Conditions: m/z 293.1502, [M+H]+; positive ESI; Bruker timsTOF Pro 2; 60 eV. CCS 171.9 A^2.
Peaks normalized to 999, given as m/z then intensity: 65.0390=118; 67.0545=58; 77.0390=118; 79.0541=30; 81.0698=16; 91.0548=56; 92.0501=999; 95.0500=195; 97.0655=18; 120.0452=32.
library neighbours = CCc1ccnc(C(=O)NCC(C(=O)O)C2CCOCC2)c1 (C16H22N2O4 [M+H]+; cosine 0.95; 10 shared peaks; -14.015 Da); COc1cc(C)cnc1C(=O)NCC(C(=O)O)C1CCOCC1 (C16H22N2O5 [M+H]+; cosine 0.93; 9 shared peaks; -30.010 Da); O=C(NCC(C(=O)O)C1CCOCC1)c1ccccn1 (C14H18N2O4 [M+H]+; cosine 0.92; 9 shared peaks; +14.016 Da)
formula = C15H20N2O4
fragments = 95.0500 C6H7O+, 92.0501 C6H6N+, 65.0390 C5H5+
smiles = Cc1cccc(C(=O)NCC(C(=O)O)C2CCOCC2)n1
